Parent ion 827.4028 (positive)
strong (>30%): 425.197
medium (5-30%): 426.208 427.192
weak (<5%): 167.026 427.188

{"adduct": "[2M+Na]+", "neutral_mass": "402.2074", "formula": "C23H31ClN2O2", "rdbe": "9", "smiles": "O=C(NC1CCN(Cc2ccc(Cl)cc2)CC1)C12CC3CC(CC(O)(C3)C1)C2", "instrument": "Bruker timsTOF Pro 2", "collision_energy": "20/40/60 eV combined", "ccs": "278.8"}
